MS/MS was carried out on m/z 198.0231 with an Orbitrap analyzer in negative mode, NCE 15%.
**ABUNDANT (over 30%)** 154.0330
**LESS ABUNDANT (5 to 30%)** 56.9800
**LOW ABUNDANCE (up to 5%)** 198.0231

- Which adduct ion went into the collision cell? [M-H]-
- Which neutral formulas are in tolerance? C8H9NO3S (+0.3 ppm), C6H3F2N5O (-1.0 ppm), C8H7ClFN3 (-4.4 ppm), C9H2FN5 (+4.8 ppm); 5 CHNOPSFCl formulas within 5 ppm
- Which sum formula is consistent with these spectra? C8H9NO3S
- Annotated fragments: 154.0330 C7H8NOS-
- What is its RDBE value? 5
- Identify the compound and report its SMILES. O=C(O)c1cnc(C2CCCO2)s1
